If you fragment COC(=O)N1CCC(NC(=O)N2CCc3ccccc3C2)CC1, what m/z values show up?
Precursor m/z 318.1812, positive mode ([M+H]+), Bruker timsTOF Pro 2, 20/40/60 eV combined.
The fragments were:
TALL [> 30 %]: 134.097, 160.076, 142.065, 115.054 | MEDIUM [5–30 %]: 117.070, 116.050, 105.070, 140.050, 91.054, 286.156, 318.181 | SHORT [≤ 5 %]: 185.092, 117.058
Ion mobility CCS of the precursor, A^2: 176.2
